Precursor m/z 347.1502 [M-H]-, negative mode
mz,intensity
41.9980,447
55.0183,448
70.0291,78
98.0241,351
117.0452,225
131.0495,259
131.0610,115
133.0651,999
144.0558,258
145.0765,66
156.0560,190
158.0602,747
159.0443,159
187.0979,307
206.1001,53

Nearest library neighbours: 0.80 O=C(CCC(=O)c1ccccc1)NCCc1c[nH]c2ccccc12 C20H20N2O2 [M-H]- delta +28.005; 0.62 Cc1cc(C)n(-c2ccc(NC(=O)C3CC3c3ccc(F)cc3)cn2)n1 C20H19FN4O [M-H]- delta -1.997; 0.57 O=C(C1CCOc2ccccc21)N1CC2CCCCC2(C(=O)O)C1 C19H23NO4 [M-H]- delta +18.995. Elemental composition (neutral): C20H20N4O2. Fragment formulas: 158.0602 C10H8NO-; 133.0651 C9H9O-; 55.0183 C3H3O-. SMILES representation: Cn1cc(-c2ncccc2CNC(=O)CCC(=O)c2ccccc2)cn1. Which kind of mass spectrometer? Orbitrap ID-X. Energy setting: NCE 60%.
